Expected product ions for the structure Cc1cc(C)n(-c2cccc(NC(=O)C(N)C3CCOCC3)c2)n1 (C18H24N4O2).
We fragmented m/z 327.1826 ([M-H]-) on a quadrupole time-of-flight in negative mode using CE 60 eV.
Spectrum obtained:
strong (>30%): 95.061 [C5H7N2-] 186.104 [C11H12N3-]
medium (5-30%): 130.054 [C8H6N2-] 171.079 184.087 [C11H10N3-]
weak (<5%): 144.070 [C9H8N2-] 90.035 [C6H4N-]
Ion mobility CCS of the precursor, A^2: 189.2
